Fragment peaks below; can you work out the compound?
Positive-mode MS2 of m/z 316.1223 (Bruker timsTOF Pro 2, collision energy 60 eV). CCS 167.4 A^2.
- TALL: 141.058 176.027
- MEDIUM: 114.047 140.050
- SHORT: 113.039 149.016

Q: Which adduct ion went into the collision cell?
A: [M+H]+
Q: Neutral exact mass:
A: 315.1138
Q: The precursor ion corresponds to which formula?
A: C17H19ClN3O+
Q: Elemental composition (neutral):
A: C17H18ClN3O
Q: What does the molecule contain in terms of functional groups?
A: lactam; tertiary amine; benzene ring; pyridine; piperidine; aryl chloride
Q: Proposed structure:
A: O=C1NCC2C1CCCN2Cc1c(Cl)ccc2cccnc12
